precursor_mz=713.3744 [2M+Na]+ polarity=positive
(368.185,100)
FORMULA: C20H27NO4
INSTRUMENT: Bruker timsTOF Pro 2
COLLISION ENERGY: 20/40/60 eV combined
CCS: 256.7
